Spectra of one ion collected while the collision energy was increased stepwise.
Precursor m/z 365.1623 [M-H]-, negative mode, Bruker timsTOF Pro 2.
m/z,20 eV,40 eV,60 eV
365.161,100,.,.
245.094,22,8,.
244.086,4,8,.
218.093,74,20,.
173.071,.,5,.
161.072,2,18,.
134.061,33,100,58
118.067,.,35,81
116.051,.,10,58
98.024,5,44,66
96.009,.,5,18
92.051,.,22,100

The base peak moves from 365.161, C20H21N4O3-, at the lowest energy to 92.051, C6H6N-, at the highest.
Fragments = 245.094 C13H13N2O3-, 218.093 C11H12N3O2-, 161.072 C9H9N2O-, 134.061 C8H8NO-, 118.067 C8H8N-, 116.051 C8H6N-, 98.024 C4H4NO2-, 96.009 C4H2NO2-
Formula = C20H22N4O3
Smiles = c1(NC(C)=O)ccc(CNC(=O)C2CC(=O)N(C)C2c2cccnc2)cc1
Name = rac-(2R,3R)-N-[(4-acetamidophenyl)methyl]-1-methyl-5-oxo-2-(pyridin-3-yl)pyrrolidine-3-carboxamide
